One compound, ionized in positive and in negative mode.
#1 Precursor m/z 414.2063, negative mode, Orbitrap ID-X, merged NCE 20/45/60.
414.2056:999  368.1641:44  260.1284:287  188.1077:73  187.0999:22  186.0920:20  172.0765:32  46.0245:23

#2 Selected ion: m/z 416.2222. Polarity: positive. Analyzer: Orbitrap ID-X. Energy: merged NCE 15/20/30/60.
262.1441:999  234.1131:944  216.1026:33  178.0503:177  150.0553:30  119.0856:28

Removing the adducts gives 415.2136 from 414.2063 as [M-H]-; 415.2149 from 416.2222 as [M+H]+.
- Candidate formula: C27H29NO3
- Write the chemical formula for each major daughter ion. from the [M-H]- precursor, 368.1641 C25H22NO2-; 260.1284 C15H18NO3-; 188.1077 C12H14NO-; 172.0765 C11H10NO-
- So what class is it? Organoheterocyclic compounds > Quinolines and derivatives > Phenylquinolines
- Canonical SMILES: O(CC)C(=O)C1=C(C)NC2=C(C(=O)CC(C)(C)C2)C1c1ccc(-c2ccccc2)cc1
- Chemical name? ITD-1
